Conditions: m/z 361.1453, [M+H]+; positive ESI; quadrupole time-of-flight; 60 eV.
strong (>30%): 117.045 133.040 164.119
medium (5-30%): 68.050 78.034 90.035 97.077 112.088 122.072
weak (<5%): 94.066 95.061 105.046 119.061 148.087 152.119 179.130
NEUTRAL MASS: 360.1368
FORMULA: C16H20N6O2S
SMILES: CC(C)c1nc2n(n1)CCCC2NS(=O)(=O)c1c[nH]c2ncccc12
NAME: N-[2-(propan-2-yl)-5H,6H,7H,8H-[1,2,4]triazolo[1,5-a]pyridin-8-yl]-1H-pyrrolo[2,3-b]pyridine-3-sulfonamide
